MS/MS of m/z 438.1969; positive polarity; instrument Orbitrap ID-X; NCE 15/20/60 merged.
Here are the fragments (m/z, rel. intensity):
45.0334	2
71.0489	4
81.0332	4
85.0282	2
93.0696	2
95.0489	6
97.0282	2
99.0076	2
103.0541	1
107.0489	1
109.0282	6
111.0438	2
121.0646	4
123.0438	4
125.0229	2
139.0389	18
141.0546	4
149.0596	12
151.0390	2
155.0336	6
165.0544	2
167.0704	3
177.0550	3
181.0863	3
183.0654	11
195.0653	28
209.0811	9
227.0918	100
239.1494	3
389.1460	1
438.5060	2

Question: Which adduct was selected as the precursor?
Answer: [M+NH4]+
Question: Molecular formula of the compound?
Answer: C18H28O11
Question: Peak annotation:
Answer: 227.0918 C11H15O5+, 195.0653 C10H11O4+, 139.0389 C7H7O3+
Question: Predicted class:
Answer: Organooxygen compounds / Carbohydrates and carbohydrate conjugates
Question: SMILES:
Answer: COC(=O)C1=COC(OC2OC(CO)C(O)C(O)C2O)C2C(C)OC(OC)CC12
Question: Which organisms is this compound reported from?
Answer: Cornus officinalis, Sarracenia purpurea, Sarracenia alata
